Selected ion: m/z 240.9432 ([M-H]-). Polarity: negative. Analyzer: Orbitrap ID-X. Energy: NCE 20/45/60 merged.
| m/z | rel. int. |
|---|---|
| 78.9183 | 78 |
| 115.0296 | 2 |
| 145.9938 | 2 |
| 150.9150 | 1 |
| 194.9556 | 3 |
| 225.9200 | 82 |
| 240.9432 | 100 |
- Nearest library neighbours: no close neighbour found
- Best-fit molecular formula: C8H7BrN2S
- What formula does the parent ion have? C8H6BrN2S-
- Name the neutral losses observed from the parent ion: CH3 (a methyl radical) to 225.9200
- Predicted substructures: thioether; benzene ring; imidazole; aryl bromide
- Candidate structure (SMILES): CSc1nc2ccc(Br)cc2[nH]1
